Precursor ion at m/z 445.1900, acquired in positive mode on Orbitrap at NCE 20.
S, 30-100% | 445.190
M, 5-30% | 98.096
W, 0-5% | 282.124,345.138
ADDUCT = [M+H]+
FORMULA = C22H28N4O4S
FRAGMENTS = 282.124 C16H16N3O2+; 98.096 C6H12N+
SMILES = CCc1nn2c(c1-c1ccc(C)c(S(=O)(=O)N3CCCCCC3)c1)NC(=O)CCC2=O
NAME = 3-[3-(AZEPANE-1-SULFONYL)-4-METHYLPHENYL]-2-ETHYL-4H,5H,6H,7H,8H-PYRAZOLO[1,5-A][1,3]DIAZEPINE-5,8-DIONE
